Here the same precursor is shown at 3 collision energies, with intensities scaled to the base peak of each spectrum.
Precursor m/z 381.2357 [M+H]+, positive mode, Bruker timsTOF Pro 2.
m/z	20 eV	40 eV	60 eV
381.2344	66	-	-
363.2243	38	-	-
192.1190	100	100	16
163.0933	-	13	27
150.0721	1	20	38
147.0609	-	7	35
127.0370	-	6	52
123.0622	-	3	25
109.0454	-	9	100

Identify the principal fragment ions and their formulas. 363.2243 C21H29F2N2O+; 147.0609 C10H8F+; 127.0370 C7H5F2+
Predicted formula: C21H30F2N2O2
Which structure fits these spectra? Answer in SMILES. CCC1(O)CCC(NC(=O)N2CCC(C(F)c3ccccc3F)CC2)CC1
